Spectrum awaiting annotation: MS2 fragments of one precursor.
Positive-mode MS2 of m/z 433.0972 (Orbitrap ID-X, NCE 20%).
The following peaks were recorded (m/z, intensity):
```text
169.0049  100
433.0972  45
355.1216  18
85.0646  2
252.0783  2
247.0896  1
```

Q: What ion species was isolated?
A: [M+H]+
Q: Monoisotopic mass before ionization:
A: 432.0911
Q: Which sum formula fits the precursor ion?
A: C21H22ClN2O4S+
Q: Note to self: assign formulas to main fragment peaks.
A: 169.0049 C8H6ClO2+
Q: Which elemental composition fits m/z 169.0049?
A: C8H6ClO2+
Q: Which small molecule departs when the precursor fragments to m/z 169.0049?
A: C13H16N2O2S
Q: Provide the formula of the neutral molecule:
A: C21H21ClN2O4S
Q: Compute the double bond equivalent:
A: 12
Q: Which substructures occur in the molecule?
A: amide; methoxy; benzene ring; thiazole; aryl chloride
Q: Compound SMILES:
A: COc1ccc(Cl)cc1C(=O)N(CC1CCCO1)c1nc2c(OC)cccc2s1
